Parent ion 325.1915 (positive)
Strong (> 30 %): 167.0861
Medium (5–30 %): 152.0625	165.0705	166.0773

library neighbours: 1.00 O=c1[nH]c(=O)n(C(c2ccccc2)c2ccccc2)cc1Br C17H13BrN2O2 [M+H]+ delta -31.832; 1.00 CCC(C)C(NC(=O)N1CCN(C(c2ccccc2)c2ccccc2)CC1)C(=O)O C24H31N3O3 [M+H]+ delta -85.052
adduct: [M+H]+
neutral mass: 324.1838
candidate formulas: C20H24N2O2 (+1.4 ppm), C15H27F3N2S (-1.5 ppm), C13H21FN8O (+6.1 ppm), C16H30ClFO3 (-7.8 ppm); 27 CHNOPSFCl formulas within 10 ppm
formula: C20H24N2O2
precursor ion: C20H25N2O2+
fragments: 167.0861 C13H11+; 166.0773 C13H10+; 165.0705 C13H9+
smiles: CC(C(=O)O)N1CCN(C(c2ccccc2)c2ccccc2)CC1
instrument: Bruker timsTOF Pro 2
collision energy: 40 eV
ccs: 179.1
